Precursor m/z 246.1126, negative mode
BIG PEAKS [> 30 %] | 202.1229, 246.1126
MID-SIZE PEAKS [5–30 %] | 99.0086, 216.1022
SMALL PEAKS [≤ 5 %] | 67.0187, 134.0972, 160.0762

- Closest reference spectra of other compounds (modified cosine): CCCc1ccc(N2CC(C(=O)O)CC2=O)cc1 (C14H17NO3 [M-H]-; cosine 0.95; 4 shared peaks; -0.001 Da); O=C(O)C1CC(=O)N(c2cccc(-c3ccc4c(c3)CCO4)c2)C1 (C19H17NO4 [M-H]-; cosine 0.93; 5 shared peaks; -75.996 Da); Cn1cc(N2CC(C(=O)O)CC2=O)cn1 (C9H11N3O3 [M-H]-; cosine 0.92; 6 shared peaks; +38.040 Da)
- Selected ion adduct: [M-H]-
- Candidate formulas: C8H18N5O2P (+0.3 ppm), C9H17F4NO2 (+1.4 ppm), C7H14FN7O2 (+2.3 ppm), C12H19F2NS (-3.0 ppm), C14H17NO3 (-3.9 ppm); 6 CHNOPSFCl formulas within 5 ppm
- Anyone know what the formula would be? C14H17NO3
- Formula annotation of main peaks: 216.1022 C13H14NO2-, 202.1229 C13H16NO-, 99.0086 C4H3O3-, 67.0187 C4H3O-
- Please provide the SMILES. Cc1cc(C)c(N2CC(C(=O)O)CC2=O)c(C)c1
- Instrument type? Orbitrap ID-X
- Which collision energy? 20% (normalized)
